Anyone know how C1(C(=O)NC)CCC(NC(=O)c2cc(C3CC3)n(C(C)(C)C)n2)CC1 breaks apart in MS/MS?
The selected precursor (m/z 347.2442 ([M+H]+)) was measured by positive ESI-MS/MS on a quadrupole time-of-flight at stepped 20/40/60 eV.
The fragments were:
strong (>30%): 135.056 [C7H7N2O+] 291.182 [C15H23N4O2+] 347.244 [C19H31N4O2+]
medium (5-30%): 77.039 [C6H5+] 140.108 [C8H14NO+] 260.140 [C14H18N3O2+]
weak (<5%): 83.086 [C6H11+] 126.092 [C7H12NO+] 139.124 [C8H15N2+] 152.083 [C7H10N3O+]
Ion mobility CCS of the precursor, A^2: 190.2
